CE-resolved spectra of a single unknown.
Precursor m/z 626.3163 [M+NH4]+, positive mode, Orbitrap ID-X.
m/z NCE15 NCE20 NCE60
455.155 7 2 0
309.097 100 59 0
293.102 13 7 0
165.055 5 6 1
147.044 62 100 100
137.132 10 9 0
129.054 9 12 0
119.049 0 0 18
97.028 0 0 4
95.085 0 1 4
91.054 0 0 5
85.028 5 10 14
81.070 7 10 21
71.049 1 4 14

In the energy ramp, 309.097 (C15H17O7+) starts as the base peak and 147.044 (C9H7O2+) ends as it.
Assigned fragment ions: 309.097 C15H17O7+; 293.102 C15H17O6+; 147.044 C9H7O2+; 129.054 C6H9O3+; 119.049 C8H7O+; 85.028 C4H5O2+; 81.070 C6H9+; 71.049 C4H7O+. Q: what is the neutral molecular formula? C31H44O12. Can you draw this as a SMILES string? CC(C)=CCCC(C)=CCOC1OC(CO)C(OC(=O)C=Cc2ccc(O)cc2)C(OC2OC(C)C(O)C(O)C2O)C1O. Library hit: ligurobustoside C. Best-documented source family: Oleaceae.
